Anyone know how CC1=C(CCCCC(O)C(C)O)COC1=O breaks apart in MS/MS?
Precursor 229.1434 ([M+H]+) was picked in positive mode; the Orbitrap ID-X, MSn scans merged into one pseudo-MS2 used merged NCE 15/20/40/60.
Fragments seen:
43.0179 19
55.0542 22
67.0541 21
79.0541 25
81.0698 18
91.0542 22
107.0854 21
123.0804 18
139.0754 18
147.1169 37
165.1276 25
167.1067 18
169.0861 21
175.1119 16
193.1225 30
211.1333 100
